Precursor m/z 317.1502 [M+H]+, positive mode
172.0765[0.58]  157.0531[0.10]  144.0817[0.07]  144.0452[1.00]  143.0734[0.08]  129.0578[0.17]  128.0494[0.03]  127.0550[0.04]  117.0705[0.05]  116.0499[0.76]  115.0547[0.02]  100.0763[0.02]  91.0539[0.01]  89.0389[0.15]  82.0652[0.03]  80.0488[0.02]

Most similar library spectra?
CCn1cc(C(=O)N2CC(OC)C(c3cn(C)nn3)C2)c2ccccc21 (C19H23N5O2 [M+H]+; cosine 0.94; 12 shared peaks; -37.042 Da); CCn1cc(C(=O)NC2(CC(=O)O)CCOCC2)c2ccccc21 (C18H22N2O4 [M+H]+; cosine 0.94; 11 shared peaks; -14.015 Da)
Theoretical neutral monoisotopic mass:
316.1423
Which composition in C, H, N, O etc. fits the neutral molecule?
C17H20N2O4
Which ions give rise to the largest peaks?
172.0765 C11H10NO+, 157.0531 C10H7NO+, 144.0817 C10H10N+, 144.0452 C9H6NO+, 143.0734 C10H9N+, 129.0578 C9H7N+, 127.0550 C10H7+, 116.0499 C8H6N+
Which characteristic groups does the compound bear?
carboxylic acid, amide, alcohol, benzene ring, indole, piperidine
Output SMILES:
CCn1cc(C(=O)N2CCCC(O)(C(=O)O)C2)c2ccccc21
Instrument:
Bruker timsTOF Pro 2
Which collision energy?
60 eV
CCS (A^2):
173.0
